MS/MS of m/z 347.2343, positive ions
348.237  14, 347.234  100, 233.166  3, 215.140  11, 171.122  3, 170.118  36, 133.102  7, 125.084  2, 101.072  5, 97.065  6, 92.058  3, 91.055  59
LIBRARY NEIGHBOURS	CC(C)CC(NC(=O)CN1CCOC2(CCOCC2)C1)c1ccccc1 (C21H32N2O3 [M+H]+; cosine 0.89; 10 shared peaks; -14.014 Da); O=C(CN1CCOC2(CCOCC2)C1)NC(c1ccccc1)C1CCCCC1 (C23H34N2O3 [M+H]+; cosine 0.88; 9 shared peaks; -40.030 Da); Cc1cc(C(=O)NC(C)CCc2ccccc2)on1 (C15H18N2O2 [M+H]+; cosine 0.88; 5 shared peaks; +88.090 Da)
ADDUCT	[M+H]+
FORMULA	C20H30N2O3
DIAGNOSTIC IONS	91.055 = benzyl/tropylium
RDBE	7
SMILES	CCCC(NC(=O)CN1CCOC2(CCOCC2)C1)c1ccccc1
INSTRUMENT	Bruker timsTOF Pro 2
COLLISION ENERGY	stepped 20/40/60 eV
CCS	191.9
